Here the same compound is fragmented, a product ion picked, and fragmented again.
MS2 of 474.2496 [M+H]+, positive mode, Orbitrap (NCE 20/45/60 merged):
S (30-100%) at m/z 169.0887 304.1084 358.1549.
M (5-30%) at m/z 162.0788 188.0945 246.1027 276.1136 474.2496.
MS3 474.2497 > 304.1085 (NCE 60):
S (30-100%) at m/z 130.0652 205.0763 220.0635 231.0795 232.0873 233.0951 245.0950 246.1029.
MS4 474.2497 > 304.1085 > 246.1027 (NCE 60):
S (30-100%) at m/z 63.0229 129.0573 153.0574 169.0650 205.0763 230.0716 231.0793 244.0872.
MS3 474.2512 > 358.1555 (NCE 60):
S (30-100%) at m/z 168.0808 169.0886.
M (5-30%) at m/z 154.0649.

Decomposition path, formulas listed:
C27H32N5O3+ -(C9H18N2O)-> C18H14N3O2+ -(C2H2O2)-> C16H12N3+
C27H32N5O3+ -(C5H12N2O)-> C22H20N3O2+
- Based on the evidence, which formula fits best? C27H31N5O3
- Candidate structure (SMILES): COc1cc(C(=O)N2CCC(O)C(N)C2)cc2nc(-c3cc4ccccc4n3CC3CC3)n(C)c12
